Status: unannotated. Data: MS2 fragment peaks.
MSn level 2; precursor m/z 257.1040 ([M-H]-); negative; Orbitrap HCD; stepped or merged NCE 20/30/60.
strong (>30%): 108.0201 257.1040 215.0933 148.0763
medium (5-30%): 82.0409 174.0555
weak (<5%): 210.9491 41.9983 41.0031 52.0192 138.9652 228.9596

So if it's [M-H]-, the molecule itself is 257.1040 + 1.0073 = 258.1113 Da.
Within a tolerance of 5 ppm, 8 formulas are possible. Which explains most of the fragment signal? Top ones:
C13H14N4O2 -1.5 ppm, 96%
C8H15ClN8 +1.8 ppm, 36%
C8H14F4N4O +3.5 ppm, 58%
C12H18O6 +3.6 ppm, 23%
Of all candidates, C13H14N4O2 explains the product ions best (-1.5 ppm, RDBE 9).
Key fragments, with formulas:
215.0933 C11H11N4O-, loss of ketene (C2H2O)
174.0555 C10H8NO2-, loss of C3H5N3
148.0763 C9H10NO-, loss of C4H3N3O
108.0201 C4H2N3O-, loss of C9H11NO
82.0409 C3H4N3-, loss of C10H9NO2
We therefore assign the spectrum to CC(=O)NC(C(=O)Nc1ccn[nH]1)c1ccccc1, a compound of formula C13H14N4O2.
